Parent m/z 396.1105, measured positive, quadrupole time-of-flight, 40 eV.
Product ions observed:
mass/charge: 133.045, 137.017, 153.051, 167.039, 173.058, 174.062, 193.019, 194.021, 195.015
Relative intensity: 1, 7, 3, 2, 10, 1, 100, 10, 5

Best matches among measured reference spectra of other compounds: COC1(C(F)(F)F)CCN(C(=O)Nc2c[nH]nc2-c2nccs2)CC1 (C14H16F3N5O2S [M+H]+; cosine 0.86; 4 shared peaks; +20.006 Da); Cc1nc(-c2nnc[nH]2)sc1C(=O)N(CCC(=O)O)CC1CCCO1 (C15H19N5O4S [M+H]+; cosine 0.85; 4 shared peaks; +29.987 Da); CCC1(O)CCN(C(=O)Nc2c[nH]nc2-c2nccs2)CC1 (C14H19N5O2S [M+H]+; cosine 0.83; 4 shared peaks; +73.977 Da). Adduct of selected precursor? [M+H]+. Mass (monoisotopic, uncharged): 395.1028. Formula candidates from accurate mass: C17H16F3N5OS (+1.2 ppm), C10H24F2N5O3PS2 (+1.5 ppm), C12H14ClF4N9 (+9.0 ppm), C15H18N5O6P (+9.5 ppm); 160 CHNOPSFCl formulas within 10 ppm. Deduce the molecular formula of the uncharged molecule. C17H16F3N5OS. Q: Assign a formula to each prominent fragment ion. 193.019 C7H5N4OS+, 173.058 C9H8F3+. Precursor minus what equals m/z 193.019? C10H12F3N. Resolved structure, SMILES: [nH]1cc(NC(=O)N(C)C(C)c2cccc(C(F)(F)F)c2)c(-c2nccs2)n1.
